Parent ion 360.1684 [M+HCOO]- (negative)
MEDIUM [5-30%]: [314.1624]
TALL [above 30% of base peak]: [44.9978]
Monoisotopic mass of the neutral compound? 315.1695
Formula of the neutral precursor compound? C16H21N5O2
Precursor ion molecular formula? C17H22N5O4-
Q: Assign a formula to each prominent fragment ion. 314.1624 C16H20N5O2-
Does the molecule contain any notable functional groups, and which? urea, pyridine, pyrazole
Canonical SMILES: Cn1nccc1-c1ccc(CNC(=O)NC2CCOCC2)cn1
Instrument: Orbitrap ID-X
CE: NCE 20%
